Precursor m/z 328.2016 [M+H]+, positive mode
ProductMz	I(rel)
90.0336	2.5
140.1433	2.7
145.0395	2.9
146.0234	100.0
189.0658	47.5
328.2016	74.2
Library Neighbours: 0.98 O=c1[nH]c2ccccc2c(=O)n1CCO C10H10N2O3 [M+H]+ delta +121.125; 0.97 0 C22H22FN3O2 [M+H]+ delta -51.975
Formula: C19H25N3O2
Fragments: 189.0658 C10H9N2O2+
Smiles: O=c1c2ccccc2nc(N2CCC3CCCCC3C2)n1CCO
Instrument: Orbitrap ID-X
Collision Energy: merged NCE 15/20/45/60
